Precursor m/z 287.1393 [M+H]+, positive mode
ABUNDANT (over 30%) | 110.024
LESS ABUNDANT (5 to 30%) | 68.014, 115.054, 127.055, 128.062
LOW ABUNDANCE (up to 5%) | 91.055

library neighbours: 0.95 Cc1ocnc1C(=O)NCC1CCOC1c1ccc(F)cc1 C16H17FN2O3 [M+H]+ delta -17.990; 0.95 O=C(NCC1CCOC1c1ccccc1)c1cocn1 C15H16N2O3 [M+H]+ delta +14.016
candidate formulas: C8H20ClFN6O2 (0.0 ppm), C16H18N2O3 (+1.0 ppm), C13H19FN2O4 (-3.0 ppm); 31 CHNOPSFCl formulas within 10 ppm
formula: C16H18N2O3
groups: amide, benzene ring
smiles: Cc1ocnc1C(=O)NCC1CCOC1c1ccccc1
instrument: Bruker timsTOF Pro 2
collision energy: 60 eV
ccs: 162.8
